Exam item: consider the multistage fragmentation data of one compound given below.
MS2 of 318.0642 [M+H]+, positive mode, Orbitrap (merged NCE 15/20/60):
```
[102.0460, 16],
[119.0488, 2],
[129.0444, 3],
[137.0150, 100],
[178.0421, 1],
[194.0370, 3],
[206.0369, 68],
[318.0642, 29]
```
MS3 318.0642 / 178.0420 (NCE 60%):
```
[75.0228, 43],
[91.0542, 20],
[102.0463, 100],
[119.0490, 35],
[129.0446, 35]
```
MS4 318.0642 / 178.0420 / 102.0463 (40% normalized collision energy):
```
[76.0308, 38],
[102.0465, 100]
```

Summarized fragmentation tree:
C15H13ClN3O3+, minus C5H4N2O3 gives C10H9ClN+
FORMULA: C15H12ClN3O3
SMILES: Cc1nc(CNC(=O)c2cnco2)oc1-c1ccc(Cl)cc1
